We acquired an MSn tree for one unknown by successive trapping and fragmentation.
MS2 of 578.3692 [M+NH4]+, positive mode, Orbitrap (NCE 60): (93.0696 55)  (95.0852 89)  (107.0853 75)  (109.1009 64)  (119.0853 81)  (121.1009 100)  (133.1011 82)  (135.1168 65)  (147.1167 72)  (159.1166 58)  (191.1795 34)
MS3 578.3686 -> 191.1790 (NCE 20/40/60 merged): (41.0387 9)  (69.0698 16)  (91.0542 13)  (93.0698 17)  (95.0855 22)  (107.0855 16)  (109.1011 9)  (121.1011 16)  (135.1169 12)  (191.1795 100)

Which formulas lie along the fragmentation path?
C32H52NO8+ -(C18H29NO8)-> C14H23+
What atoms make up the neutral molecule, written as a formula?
C32H48O8
Anyone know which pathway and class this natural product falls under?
Terpenoids / Triterpenoids
Structure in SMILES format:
CC(=O)OC1CC2C3(C)CCC(OC(=O)CC(=O)O)C(C)(C)C3CCC2(C)C2(C)CCC(C3(C)CCC(=O)O3)C12
Natural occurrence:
Betula pendula
